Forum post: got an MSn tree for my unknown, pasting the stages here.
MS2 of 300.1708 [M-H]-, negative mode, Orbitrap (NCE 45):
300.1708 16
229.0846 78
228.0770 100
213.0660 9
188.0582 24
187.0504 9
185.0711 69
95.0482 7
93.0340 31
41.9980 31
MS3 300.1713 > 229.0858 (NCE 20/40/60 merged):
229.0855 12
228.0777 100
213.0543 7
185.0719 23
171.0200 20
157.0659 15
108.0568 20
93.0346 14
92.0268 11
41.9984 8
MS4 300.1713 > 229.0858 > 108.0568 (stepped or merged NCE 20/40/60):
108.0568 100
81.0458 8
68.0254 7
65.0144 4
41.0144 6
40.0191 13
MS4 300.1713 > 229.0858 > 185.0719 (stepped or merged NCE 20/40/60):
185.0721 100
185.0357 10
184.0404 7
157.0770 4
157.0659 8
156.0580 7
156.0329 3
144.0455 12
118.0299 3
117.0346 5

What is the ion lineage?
C17H22N3O2- -(C5H11)-> C12H11N3O2- -(C7H5O2)-> C5H6N3-
C17H22N3O2- -(C5H11)-> C12H11N3O2- -(CH2NO)-> C11H9N2O-
- Neutral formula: C17H23N3O2
- Which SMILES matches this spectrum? CCCCCOc1ccc(C(=O)Nc2cc(C)nn2C)cc1
